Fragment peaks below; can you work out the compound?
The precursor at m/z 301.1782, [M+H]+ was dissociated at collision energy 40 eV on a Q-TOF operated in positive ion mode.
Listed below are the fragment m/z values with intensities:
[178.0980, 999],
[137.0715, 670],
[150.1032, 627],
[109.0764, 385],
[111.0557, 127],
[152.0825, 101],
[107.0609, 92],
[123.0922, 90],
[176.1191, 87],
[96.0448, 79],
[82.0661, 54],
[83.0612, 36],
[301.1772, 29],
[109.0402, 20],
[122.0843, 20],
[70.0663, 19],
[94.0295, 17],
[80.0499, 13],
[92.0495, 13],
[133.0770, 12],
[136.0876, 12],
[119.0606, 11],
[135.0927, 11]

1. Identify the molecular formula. C15H20N6O
2. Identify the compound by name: 4-[4-(6-methoxypyrimidin-4-yl)piperazin-1-yl]-2,5-dimethylpyrimidine
3. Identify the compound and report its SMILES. COc1cc(N2CCN(c3nc(C)ncc3C)CC2)ncn1
